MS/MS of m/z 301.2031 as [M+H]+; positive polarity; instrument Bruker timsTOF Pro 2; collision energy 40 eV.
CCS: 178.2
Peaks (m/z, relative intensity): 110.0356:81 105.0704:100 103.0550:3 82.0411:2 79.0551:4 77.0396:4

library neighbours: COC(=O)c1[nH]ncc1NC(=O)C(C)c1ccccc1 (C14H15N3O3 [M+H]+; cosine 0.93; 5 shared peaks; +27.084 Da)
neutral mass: 300.1950
formula: C17H24N4O
fragments: 110.0356 C4H4N3O+, 105.0704 C8H9+, 77.0396 C6H5+
diagnostic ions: 77.0396 = phenyl
groups: urea, benzene ring, pyrazole
smiles: Cc1ccccc1CN(C)C(=O)Nc1cnn(C(C)(C)C)c1
